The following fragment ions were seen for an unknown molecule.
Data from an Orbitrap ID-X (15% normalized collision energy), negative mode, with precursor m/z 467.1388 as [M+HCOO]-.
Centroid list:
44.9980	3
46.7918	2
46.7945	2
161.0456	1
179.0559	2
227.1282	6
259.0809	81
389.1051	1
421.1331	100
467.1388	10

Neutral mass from [M+HCOO]-: 467.1388 - 44.9982 = 422.1406 Da.
Within 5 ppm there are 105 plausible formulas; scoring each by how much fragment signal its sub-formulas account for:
C23H15FN8 +0.5 ppm, 98%
C15H16F6N8 +0.9 ppm, 98%
C14H18N10O6 -1.1 ppm, 98%
C17H26O12 -4.3 ppm, 98%
Rather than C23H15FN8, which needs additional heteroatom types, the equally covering C17H26O12 is selected (-4.3 ppm, RDBE 5).
Annotated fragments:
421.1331 C17H25O12-, loss of formic acid from the adduct (CH2O2)
259.0809 C11H15O7-, loss of C7H12O7
So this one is Lamalbid, C17H26O12, with SMILES COC(=O)C1=COC(OC2OC(CO)C(O)C(O)C2O)C2C1C(O)C(O)C2(C)O.
Chiral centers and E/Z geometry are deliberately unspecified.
